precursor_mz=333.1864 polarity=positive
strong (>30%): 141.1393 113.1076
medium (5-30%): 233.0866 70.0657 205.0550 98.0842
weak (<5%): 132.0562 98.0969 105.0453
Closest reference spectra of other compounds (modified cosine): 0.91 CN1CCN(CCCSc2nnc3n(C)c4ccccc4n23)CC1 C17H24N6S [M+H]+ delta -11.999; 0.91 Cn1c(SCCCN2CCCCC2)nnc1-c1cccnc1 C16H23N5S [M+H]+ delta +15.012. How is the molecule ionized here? [M+H]+. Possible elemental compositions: C18H27F3S (+1.7 ppm), C16H24N6S (+2.4 ppm), C23H24O2 (+4.5 ppm); 33 CHNOPSFCl formulas within 10 ppm. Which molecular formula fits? C16H24N6S. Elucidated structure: CN1CCN(CCCSc2nnc(-c3ccccn3)n2C)CC1. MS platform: Bruker timsTOF Pro 2. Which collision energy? 40 eV. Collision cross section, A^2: 178.3.
